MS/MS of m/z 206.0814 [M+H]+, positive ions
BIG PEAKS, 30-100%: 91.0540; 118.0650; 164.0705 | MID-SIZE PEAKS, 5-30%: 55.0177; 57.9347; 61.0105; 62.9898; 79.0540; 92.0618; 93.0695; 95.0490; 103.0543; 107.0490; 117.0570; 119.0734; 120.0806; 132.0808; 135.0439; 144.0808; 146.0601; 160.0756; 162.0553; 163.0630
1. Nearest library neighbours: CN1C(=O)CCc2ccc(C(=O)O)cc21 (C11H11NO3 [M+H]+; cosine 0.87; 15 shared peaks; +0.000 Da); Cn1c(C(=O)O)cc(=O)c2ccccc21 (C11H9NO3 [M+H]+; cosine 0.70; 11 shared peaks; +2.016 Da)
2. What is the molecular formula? C11H11NO3
3. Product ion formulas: 164.0705 C9H10NO2+, 163.0630 C9H9NO2+, 160.0756 C10H10NO+, 135.0439 C8H7O2+, 118.0650 C8H8N+, 107.0490 C7H7O+, 95.0490 C6H7O+, 91.0540 C7H7+
4. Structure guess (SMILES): CN1C(=O)CCc2cc(C(=O)O)ccc21
5. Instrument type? Orbitrap ID-X
6. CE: 60% (normalized)
